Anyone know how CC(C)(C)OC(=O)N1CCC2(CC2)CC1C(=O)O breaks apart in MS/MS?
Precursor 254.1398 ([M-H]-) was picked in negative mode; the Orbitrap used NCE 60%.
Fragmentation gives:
41.998:65 57.034:999 73.065:358 108.081:363 152.071:344 154.086:669 180.066:283
